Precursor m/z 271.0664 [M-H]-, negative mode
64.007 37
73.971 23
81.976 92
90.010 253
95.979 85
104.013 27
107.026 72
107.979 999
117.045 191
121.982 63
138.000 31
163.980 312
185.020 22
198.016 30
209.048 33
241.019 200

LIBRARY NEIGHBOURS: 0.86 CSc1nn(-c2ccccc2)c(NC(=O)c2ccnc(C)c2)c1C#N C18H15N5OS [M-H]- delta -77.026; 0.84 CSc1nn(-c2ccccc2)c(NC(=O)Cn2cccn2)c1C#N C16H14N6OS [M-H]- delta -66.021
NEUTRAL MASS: 272.0732
CANDIDATE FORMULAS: C13H12N4OS (+1.8 ppm), C11H17N2O2PS (-4.3 ppm), C7H17ClN4O3S (+9.9 ppm); 32 CHNOPSFCl formulas within 10 ppm
FORMULA: C13H12N4OS
GROUPS: amide, nitrile, thioether, benzene ring, pyrazole
SMILES: CSc1nn(-c2ccccc2)c(NC(C)=O)c1C#N
INSTRUMENT: Bruker timsTOF Pro 2
COLLISION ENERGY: 60 eV
CCS: 163.4
